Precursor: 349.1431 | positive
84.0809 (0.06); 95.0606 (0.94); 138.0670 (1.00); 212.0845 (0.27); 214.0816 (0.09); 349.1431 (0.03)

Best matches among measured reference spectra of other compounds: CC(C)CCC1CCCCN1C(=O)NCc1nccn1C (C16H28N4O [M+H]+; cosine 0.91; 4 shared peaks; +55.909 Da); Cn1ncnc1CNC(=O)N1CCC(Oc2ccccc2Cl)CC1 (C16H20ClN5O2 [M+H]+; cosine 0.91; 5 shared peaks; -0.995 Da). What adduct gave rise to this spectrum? [M+H]+. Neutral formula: C17H21ClN4O2. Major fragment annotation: 212.0845 C11H15ClNO+; 138.0670 C6H8N3O+; 95.0606 C5H7N2+. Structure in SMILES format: Cn1ccnc1CNC(=O)N1CCC(Oc2ccccc2Cl)CC1. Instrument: Bruker timsTOF Pro 2. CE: stepped 20/40/60 eV. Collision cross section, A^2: 180.4.
